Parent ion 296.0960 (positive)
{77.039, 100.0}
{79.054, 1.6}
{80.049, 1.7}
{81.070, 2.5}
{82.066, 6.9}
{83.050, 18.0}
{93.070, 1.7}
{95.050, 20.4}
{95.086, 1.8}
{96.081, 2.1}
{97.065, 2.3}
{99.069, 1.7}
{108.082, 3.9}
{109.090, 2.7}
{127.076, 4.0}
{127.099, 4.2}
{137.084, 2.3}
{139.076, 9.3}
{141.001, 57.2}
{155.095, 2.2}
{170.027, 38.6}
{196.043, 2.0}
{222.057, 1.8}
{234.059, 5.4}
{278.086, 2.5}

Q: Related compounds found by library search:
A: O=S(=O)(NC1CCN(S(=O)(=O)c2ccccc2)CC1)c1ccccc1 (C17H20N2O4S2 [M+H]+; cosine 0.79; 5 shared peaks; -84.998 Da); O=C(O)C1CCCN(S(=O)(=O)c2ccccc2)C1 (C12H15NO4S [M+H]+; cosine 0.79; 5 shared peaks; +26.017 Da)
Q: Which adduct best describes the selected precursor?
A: [M+H-H2O]+
Q: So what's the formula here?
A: C14H19NO5S
Q: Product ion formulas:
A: 170.027 C7H8NO2S+, 141.001 C6H5O2S+, 77.039 C6H5+
Q: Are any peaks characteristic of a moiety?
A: 77.039 = phenyl
Q: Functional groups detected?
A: carboxylic acid, sulfonamide, benzene ring
Q: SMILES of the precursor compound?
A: O=C(O)C(CNS(=O)(=O)c1ccccc1)C1CCOCC1
Q: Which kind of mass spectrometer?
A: Bruker timsTOF Pro 2
Q: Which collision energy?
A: stepped 20/40/60 eV
Q: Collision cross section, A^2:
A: 164.5
